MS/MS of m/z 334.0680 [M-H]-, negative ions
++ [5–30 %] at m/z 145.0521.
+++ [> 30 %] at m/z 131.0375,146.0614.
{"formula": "C17H18ClNO2S", "fragments": "146.0614 C9H8NO-; 145.0521 C9H7NO-; 131.0375 C8H5NO-", "smiles": "Cc1c(CS(C)=O)cccc1NC(=O)Cc1cccc(Cl)c1", "instrument": "Bruker timsTOF Pro 2", "collision_energy": "60 eV", "ccs": "183.6"}
